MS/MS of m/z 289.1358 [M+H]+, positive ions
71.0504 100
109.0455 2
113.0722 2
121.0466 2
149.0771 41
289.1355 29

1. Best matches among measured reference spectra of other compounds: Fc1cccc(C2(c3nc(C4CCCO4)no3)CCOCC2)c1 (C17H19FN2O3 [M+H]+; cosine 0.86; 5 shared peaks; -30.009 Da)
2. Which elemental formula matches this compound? C16H17FN2O2
3. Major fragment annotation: 149.0771 C10H10F+, 71.0504 C4H7O+
4. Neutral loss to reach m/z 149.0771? C6H8N2O2
5. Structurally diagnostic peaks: 109.0455 = fluorobenzyl
6. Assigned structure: Fc1cccc(C2(c3nc(C4CCCO4)no3)CCC2)c1
7. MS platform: Bruker timsTOF Pro 2
8. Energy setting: 20 eV
9. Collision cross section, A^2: 164.2
